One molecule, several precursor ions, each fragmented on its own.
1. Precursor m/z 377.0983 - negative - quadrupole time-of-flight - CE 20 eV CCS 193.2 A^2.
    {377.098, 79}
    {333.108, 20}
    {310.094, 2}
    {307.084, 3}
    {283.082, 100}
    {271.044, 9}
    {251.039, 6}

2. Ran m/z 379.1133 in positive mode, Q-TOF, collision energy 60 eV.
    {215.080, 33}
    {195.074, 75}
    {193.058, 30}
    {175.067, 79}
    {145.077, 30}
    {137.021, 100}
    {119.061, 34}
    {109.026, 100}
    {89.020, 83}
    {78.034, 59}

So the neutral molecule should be 378.1056 from 377.0983 as [M-H]-, 378.1060 from 379.1133 as [M+H]+.
formula: C16H13F3N6O2
fragments: from the [M+H]+ precursor, 215.080 C10H10F3N2+, 175.067 C10H8FN2+, 109.026 C4H4F3+, 89.020 C4H3F2+, 78.034 C5H4N+
smiles: Oc1cc(-c2noc(C3(C(F)(F)F)CCN(c4ccccn4)C3)n2)ncn1
